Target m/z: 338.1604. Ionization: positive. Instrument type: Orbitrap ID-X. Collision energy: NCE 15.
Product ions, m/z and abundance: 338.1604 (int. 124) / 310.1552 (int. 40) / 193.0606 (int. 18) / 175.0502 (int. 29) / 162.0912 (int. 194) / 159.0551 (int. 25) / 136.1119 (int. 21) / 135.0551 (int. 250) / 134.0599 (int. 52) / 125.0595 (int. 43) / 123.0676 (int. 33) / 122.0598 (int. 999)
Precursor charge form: [M+H]+
Elemental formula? C18H19N5O2
SMILES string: c1(C)ccccc1N(CC)C(=O)c1nnn(-c2ccc(OC)cc2)n1
